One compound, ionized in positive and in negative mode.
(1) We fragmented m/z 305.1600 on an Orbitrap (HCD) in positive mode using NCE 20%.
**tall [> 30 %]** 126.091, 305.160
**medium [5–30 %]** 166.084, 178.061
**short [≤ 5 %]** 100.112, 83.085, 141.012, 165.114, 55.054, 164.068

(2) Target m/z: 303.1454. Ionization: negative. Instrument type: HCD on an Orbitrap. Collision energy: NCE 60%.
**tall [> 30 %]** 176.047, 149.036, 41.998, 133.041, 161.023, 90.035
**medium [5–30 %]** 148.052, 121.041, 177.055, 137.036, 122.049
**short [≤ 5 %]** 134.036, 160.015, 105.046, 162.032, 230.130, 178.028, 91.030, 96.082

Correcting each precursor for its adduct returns 304.1527 from 305.1600 as [M+H]+; 304.1527 from 303.1454 as [M-H]-.
{"formula": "C15H20N4O3", "fragments": "from the [M-H]- precursor, 176.047 C8H6N3O2-; 149.036 C7H5N2O2-; 133.041 C7H5N2O-; 90.035 C6H4N-; 41.998 CNO-", "smiles": "CC1CCN(C(=O)C(=O)N2CCc3c(nc[nH]c3=O)C2)CC1"}
